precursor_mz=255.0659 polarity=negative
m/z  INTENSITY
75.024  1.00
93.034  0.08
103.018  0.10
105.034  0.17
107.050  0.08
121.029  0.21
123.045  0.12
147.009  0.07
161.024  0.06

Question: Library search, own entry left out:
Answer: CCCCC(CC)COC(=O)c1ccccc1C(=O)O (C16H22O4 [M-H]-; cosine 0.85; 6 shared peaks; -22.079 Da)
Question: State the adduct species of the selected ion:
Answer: [M-H]-
Question: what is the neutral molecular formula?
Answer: C15H12O4
Question: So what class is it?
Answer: Benzene and substituted derivatives / Benzoic acids and derivatives
Question: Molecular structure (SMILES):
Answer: O=C(O)c1ccccc1C(=O)OCc1ccccc1
Question: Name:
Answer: Monobenzyl phthalate
Question: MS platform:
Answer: Orbitrap ID-X
Question: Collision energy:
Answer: NCE 60%
